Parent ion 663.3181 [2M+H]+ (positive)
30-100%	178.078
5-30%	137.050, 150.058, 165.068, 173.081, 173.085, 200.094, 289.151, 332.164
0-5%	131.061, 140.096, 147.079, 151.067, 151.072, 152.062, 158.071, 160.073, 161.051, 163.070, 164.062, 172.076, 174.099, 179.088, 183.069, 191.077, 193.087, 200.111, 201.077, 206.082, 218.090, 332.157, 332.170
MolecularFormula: C15H18FN7O. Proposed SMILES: Cc1nnnn1-c1cc(NCc2noc(C(C)(C)C)n2)ccc1F. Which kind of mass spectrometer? Bruker timsTOF Pro 2. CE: 60 eV. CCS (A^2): 279.5.
